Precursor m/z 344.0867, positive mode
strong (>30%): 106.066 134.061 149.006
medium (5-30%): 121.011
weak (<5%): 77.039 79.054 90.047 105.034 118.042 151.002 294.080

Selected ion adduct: [M+H]+
Which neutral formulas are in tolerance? C11H19ClF5NOS (-0.5 ppm), C17H14FN3O2S (+1.0 ppm), C9H13ClF3N7O2 (+6.7 ppm), C12H20F2NO4PS (-7.1 ppm); 88 CHNOPSFCl formulas within 10 ppm
Molecular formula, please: C17H14FN3O2S
Give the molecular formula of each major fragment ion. 121.011 C7H5S+; 106.066 C7H8N+
Characteristic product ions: 105.034 = benzoyl; 77.039 = phenyl
Give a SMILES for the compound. O=C(N)c1ccc(CSc2nnc(Cc3ccccc3F)o2)cc1
MS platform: Bruker timsTOF Pro 2
Which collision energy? 40 eV
Collision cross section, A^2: 172.6
